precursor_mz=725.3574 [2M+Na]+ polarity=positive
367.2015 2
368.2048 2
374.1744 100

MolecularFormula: C19H26FNO4
Q: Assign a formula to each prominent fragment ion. 374.1744 C19H26FNNaO4+
Rings/DBs: 7
Instrument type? Bruker timsTOF Pro 2
Collision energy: 20 eV
CCS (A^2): 265.0
